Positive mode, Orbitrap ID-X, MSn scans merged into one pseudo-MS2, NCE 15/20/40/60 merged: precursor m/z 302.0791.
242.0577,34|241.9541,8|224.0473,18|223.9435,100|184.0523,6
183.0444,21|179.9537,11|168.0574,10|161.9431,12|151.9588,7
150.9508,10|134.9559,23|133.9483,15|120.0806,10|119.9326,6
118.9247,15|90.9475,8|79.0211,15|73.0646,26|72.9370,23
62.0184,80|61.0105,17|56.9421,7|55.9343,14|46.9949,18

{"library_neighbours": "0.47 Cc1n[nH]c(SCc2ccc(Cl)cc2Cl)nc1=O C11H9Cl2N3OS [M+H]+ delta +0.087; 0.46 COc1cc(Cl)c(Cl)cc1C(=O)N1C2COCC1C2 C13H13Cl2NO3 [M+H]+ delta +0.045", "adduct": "[M+H]+", "candidate_formulas": "C13H16ClNO5 (+0.4 ppm), C8H13F2N3O7 (-1.1 ppm), C11H12FN3O6 (+2.7 ppm), C10H17ClFNO6 (-3.4 ppm), C7H11F4N7S (-4.8 ppm); 27 CHNOPSFCl formulas within 5 ppm", "formula": "C13H16ClNO5", "fragments": "242.0577 C11H13ClNO3+; 224.0473 C11H11ClNO2+; 184.0523 C9H11ClNO+; 168.0574 C9H11ClN+; 73.0646 C4H9O+", "rdbe": "6", "smiles": "COC(C)(C)C(=O)Nc1ccc(OCC(=O)O)c(Cl)c1"}
